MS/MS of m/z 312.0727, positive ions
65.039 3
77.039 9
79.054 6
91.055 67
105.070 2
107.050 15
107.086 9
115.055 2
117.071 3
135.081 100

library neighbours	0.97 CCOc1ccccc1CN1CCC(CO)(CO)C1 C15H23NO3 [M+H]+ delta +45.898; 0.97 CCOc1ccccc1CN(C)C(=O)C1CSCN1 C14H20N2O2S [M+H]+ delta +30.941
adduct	[M+H]+
neutral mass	311.0650
candidate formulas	C14H17NO3S2 (+1.4 ppm), C6H16ClF2N5O3S (+7.6 ppm), C14H9F4N3O (-8.8 ppm), C17H11ClFN3 (+9.2 ppm); 56 CHNOPSFCl formulas within 10 ppm
formula	C14H17NO3S2
smiles	c1(OCC)ccccc1CS(=O)(=O)Cc1csc(C)n1
instrument	Bruker timsTOF Pro 2
collision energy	stepped 20/40/60 eV
ccs	165.2
